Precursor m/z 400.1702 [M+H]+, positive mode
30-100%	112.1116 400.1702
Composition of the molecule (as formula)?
C18H26FN3O4S
Formula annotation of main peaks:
112.1116 C7H14N+
Structure, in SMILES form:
CN1CCCCC1CN1CCN(S(=O)(=O)c2cc(F)cc(C(=O)O)c2)CC1
Instrument:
Orbitrap ID-X
CE:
20% (normalized)
